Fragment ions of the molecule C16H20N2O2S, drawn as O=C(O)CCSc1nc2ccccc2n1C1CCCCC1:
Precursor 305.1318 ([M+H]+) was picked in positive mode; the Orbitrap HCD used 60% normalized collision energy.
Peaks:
[55.0176,19%] / [55.0540,17%] / [73.0280,4%] / [82.0647,5%] / [83.0852,4%] / [142.0317,4%] / [150.0245,3%] / [151.0323,100%]
